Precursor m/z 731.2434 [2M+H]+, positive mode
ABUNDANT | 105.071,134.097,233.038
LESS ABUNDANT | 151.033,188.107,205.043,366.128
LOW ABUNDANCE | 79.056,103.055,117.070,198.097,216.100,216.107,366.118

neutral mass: 365.1198
formula: C20H19N3O2S
fragments: 205.043 C10H9N2OS+, 188.107 C12H14NO+, 151.033 C7H7N2S+, 134.097 C9H12N+, 105.071 C8H9+
name: N-(1,3-benzothiazol-5-yl)-5-oxo-1-(2-phenylethyl)pyrrolidine-3-carboxamide
smiles: O=C(Nc1ccc2scnc2c1)C1CC(=O)N(CCc2ccccc2)C1
instrument: Bruker timsTOF Pro 2
collision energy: 60 eV
ccs: 260.4
